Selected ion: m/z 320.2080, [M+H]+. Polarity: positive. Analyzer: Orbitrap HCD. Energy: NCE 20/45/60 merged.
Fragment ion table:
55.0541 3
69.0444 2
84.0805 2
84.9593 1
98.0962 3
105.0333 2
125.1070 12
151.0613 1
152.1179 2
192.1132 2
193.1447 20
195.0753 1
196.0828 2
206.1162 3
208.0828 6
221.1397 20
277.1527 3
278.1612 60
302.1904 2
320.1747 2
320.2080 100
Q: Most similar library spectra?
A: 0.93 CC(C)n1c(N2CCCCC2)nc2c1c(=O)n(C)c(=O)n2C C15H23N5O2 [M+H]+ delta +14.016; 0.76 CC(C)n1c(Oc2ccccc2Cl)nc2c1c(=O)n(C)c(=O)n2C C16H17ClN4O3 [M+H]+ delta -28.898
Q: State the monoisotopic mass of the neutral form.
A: 319.2008
Q: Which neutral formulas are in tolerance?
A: C16H25N5O2 (-0.3 ppm), C16H33NOS2 (+1.1 ppm), C11H25F4N5O (+3.8 ppm), C13H26FN5O3 (-3.9 ppm); 6 CHNOPSFCl formulas within 5 ppm
Q: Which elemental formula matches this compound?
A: C16H25N5O2
Q: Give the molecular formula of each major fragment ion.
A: 278.1612 C13H20N5O2+; 208.0828 C8H10N5O2+; 55.0541 C4H7+
Q: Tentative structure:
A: CCCn1c(N2CCCCCC2)nc2c1c(=O)n(C)c(=O)n2C
